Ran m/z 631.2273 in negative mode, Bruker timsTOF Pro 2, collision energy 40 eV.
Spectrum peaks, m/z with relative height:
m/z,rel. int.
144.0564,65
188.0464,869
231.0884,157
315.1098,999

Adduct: [2M-H]-
Calculate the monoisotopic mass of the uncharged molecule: 316.1172
Anyone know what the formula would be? C15H16N4O4
Elemental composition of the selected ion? C30H31N8O8-
Label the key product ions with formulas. 315.1098 C15H15N4O4-, 231.0884 C11H11N4O2-, 144.0564 C8H6N3-
Which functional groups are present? carboxylic acid; amide; benzene ring; morpholine
Resolved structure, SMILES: C1CN(C(=O)c2ccc(-n3cncn3)cc2)CC(CC(=O)O)O1
